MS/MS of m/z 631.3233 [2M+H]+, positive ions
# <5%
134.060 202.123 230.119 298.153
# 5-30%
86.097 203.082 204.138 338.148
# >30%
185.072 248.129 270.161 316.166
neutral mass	315.1583
formula	C17H21N3O3
fragments	316.166 C17H22N3O3+, 248.129 C14H18NO3+, 185.072 C11H9N2O+
smiles	O=C(NC(C(=O)O)C(C)CC)c1ccc(Cn2cccn2)cc1
name	(2S,3S)-3-methyl-2-({4-[(1H-pyrazol-1-yl)methyl]phenyl}formamido)pentanoic acid
instrument	Bruker timsTOF Pro 2
collision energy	40 eV
ccs	249.7
